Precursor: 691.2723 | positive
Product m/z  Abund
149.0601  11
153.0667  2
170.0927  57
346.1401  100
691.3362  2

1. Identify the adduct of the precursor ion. [2M+H]+
2. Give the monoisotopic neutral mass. 345.1325
3. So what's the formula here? C17H19N3O5
4. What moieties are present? amide; benzene ring; pyrazole
5. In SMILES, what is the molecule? O=C(Cc1ccc2c(c1)OCCO2)NC1COCC1Oc1cn[nH]c1
6. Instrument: Bruker timsTOF Pro 2
7. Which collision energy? 40 eV
8. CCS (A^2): 247.8
